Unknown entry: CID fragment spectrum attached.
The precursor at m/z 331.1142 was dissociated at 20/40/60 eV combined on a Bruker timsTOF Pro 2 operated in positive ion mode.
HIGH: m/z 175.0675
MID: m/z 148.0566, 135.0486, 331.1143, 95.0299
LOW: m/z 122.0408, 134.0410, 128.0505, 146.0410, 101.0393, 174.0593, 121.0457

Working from [M+H]+: M = 331.1142 - 1.0073 = 330.1069 Da.
Taking C15H15FN6S from the 71 candidates at 10 ppm (+1.9 ppm error, RDBE 11).
Breaking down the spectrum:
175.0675 C10H8FN2+, loss of C5H8N4S
95.0299 C6H4F+, loss of C9H12N6S
Cleavage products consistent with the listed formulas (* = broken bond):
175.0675 *Cc1ccn(-c2ccc(F)cc2)n1
95.0299 *c1ccc(F)cc1
The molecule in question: 5-({[1-(4-fluorophenyl)-1H-pyrazol-3-yl]methyl}sulfanyl)-4-(prop-2-en-1-yl)-4H-1,2,4-triazol-3-amine (C15H15FN6S), SMILES c1cc(F)ccc1-n1ccc(CSc2nnc(N)n2CC=C)n1.
